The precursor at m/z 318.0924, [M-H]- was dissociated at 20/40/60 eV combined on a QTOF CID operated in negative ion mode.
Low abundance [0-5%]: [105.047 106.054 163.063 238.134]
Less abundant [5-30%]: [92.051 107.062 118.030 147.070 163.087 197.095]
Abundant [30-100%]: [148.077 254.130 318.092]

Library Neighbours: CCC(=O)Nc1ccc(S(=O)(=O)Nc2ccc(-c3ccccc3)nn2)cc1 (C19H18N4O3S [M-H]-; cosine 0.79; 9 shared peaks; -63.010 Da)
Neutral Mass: 319.0991
Formula: C15H17N3O3S
Fragments: 148.077 C9H10NO-, 107.062 C6H7N2-, 92.051 C6H6N-
Rdbe: 9
Smiles: CCC(=O)Nc1ccc(S(=O)(=O)Nc2ccc(C)cn2)cc1
